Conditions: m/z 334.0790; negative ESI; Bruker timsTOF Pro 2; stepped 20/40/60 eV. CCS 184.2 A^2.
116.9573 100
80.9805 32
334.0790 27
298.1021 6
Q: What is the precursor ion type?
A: [M-H]-
Q: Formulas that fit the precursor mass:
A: C16H18ClN3OS (+1.1 ppm), C7H14F4N7O2P (-6.0 ppm), C15H15FN3O3P (+8.3 ppm); 80 CHNOPSFCl formulas within 10 ppm
Q: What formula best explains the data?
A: C16H18ClN3OS
Q: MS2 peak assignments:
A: 298.1021 C16H16N3OS-; 116.9573 C4H2ClS-; 80.9805 C4HS-
Q: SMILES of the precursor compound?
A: O=C(NCC1CCN(c2ccncc2)CC1)c1ccc(Cl)s1
